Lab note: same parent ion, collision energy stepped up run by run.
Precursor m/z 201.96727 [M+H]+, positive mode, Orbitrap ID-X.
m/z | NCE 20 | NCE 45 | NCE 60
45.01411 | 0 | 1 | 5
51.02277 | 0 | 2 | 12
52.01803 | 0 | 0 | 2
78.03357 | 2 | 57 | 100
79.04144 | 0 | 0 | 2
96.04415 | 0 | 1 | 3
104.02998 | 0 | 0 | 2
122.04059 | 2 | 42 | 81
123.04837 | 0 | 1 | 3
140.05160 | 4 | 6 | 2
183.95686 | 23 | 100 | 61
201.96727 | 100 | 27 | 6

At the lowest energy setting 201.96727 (C5H6BBrNO2+) is the base peak; at the highest, 78.03357 (C5H4N+) is.
{"formula": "C5H5BBrNO2", "smiles": "OB(O)c1ccc(Br)nc1"}
